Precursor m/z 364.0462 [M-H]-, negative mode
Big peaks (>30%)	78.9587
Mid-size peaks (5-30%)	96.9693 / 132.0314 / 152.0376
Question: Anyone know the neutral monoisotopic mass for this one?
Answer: 365.0537
Question: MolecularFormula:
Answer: C10H13FN5O7P
Question: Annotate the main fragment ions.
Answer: 152.0376 C5H3FN5-, 132.0314 C5H2N5-, 96.9693 H2O4P-, 78.9587 O3P-
Question: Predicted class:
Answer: Nucleosides, nucleotides, and analogues > Purine nucleotides > Purine ribonucleotides
Question: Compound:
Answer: fludarabine phosphate
Question: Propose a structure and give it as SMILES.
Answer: Nc1nc(F)nc2c1ncn2C1OC(COP(=O)(O)O)C(O)C1O
Question: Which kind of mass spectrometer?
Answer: Orbitrap ID-X
Question: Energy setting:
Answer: NCE 60
